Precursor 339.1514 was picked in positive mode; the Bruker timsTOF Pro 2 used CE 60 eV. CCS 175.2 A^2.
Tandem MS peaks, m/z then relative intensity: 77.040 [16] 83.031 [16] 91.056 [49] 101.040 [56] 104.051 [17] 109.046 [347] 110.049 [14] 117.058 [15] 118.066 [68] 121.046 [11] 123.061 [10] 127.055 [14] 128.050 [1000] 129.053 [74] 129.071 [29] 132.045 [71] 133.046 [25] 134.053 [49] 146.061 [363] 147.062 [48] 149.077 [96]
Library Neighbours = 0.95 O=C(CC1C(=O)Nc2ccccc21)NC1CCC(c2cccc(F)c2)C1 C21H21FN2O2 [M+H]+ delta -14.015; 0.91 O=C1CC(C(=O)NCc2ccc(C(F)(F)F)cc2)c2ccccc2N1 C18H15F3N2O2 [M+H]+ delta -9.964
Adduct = [M+H]+
Formula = C20H19FN2O2
Precursor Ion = C20H20FN2O2+
Diagnostic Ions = 109.046 = fluorobenzyl
Smiles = O=C1Nc2ccccc2C1CC(=O)N1CCCC1c1ccc(F)cc1
